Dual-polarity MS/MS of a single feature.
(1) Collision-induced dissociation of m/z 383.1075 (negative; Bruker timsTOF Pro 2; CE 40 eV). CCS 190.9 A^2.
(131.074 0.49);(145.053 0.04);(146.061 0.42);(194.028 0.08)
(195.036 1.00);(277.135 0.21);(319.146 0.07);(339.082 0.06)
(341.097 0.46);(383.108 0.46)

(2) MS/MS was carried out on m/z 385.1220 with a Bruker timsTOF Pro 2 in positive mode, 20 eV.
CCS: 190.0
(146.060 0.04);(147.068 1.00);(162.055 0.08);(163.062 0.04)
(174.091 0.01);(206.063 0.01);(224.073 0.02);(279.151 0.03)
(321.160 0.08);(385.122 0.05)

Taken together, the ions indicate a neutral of 384.1148 from 383.1075 as [M-H]-; 384.1147 from 385.1220 as [M+H]+.
Q: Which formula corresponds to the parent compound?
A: C20H20N2O4S
Q: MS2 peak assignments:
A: from the [M+H]+ precursor, 147.068 C9H9NO+; 146.060 C9H8NO+
Q: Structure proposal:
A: CC(=O)N1CCCc2ccc(S(=O)(=O)Nc3ccc4occ(C)c4c3)cc21
